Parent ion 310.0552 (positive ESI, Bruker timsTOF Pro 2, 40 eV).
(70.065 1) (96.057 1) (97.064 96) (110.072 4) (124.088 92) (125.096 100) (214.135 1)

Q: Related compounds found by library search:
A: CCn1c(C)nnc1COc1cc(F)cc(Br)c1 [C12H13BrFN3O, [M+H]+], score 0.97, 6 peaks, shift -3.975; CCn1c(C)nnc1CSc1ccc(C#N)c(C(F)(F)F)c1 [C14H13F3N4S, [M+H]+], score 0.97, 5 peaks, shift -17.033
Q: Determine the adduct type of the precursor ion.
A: [M+H]+
Q: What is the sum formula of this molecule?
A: C13H16BrN3O
Q: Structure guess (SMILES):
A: c1(C)nnc(COc2ccc(Br)cc2C)n1CC
Q: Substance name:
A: 3-[(4-bromo-2-methylphenoxy)methyl]-4-ethyl-5-methyl-4H-1,2,4-triazole
